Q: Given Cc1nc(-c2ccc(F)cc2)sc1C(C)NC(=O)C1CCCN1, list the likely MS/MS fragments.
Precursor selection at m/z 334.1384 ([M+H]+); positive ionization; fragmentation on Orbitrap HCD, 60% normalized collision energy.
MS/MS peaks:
55.0540 (7, C4H7+), 58.9947 (48), 65.0383 (100, C5H5+), 70.0648 (35, C4H8N+), 97.0104 (11), 99.0260 (66), 122.0398 (7), 220.0594 (53, C12H11FNS+)
